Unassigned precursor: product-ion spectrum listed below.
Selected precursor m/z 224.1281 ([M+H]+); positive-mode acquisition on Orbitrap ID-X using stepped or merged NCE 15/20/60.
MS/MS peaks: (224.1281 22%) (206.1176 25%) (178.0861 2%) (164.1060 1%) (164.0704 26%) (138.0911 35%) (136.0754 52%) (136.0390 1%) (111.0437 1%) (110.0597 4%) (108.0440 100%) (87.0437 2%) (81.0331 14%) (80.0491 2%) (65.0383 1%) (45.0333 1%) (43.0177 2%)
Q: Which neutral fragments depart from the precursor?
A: H2O (water) to 206.1176
Q: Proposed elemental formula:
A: C12H17NO3
Q: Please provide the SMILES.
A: CCOc1ccc(NC(=O)CC(C)O)cc1
Q: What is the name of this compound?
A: Bucetin
